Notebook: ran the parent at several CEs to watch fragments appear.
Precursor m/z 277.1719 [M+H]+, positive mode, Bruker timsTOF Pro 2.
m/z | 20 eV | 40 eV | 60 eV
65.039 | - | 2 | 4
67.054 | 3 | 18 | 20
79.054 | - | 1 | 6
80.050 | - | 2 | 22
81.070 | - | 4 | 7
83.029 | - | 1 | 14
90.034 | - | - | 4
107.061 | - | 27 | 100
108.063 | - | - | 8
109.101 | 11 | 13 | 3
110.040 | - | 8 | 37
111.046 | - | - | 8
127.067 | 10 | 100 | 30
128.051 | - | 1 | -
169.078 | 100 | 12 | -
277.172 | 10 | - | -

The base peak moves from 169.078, C8H10FN2O+, at the lowest energy to 107.061, C6H7N2+, at the highest.
Question: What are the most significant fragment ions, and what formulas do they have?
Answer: 169.078 C8H10FN2O+, 127.067 C6H8FN2+, 110.040 C6H5FN+, 109.101 C8H13+, 107.061 C6H7N2+, 80.050 C5H6N+, 67.054 C5H7+
Question: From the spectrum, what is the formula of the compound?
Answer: C16H21FN2O
Question: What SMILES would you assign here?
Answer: CC(=O)Nc1cc(NC2CCC3CCCC32)ccc1F
